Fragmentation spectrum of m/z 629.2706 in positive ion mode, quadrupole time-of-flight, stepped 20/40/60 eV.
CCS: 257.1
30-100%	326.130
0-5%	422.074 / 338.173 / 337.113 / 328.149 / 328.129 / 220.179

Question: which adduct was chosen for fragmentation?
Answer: [2M+Na]+
Question: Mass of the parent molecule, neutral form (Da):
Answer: 303.1405
Question: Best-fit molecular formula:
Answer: C16H21N3OS
Question: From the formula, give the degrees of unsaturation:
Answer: 8
